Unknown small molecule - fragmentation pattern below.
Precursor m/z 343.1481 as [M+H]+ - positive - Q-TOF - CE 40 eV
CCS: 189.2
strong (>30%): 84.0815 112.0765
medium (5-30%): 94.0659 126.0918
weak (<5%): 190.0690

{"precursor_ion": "C19H23N2O2S+", "formula": "C19H22N2O2S", "smiles": "CC(=O)N1CCC(C(=O)Nc2cccc(-c3sccc3C)c2)CC1"}
